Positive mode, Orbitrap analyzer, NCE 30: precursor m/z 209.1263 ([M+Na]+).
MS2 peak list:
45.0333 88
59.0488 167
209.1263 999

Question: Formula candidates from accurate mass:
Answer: C9H18N2O2 (+1.4 ppm)
Question: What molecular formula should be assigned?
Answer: C9H18N2O2
Question: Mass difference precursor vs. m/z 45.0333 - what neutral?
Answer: C7H13N2NaO
Question: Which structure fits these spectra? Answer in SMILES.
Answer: CC(=O)NCCCCCNC(C)=O
Question: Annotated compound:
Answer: N-(5-acetamidopentyl)acetamide
